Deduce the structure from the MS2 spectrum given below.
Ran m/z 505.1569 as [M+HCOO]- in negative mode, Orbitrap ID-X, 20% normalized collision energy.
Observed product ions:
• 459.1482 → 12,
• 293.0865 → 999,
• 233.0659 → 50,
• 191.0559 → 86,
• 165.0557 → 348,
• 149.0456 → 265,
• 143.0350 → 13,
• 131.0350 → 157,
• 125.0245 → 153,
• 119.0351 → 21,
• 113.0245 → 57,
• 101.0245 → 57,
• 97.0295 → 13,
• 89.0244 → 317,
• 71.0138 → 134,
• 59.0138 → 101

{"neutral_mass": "460.1581", "precursor_ion": "C21H29O14-", "fragments": "165.0557 C9H9O3-, 149.0456 C5H9O5-, 89.0244 C3H5O3-", "diagnostic_ions": "113.0245 = hexuronic-acid or hexose ring fragment; 59.0138 = acetate or sugar cross-ring ion", "formula": "C20H28O12", "rdbe": "7", "class": "Carbohydrates and carbohydrate conjugates", "groups": "ketone, alcohol, methoxy, glycoside, benzene ring", "smiles": "COc1cc(C(C)=O)ccc1OC1OC(COC2OCC(O)C(O)C2O)C(O)C(O)C1O", "name": "Neolloydosin"}
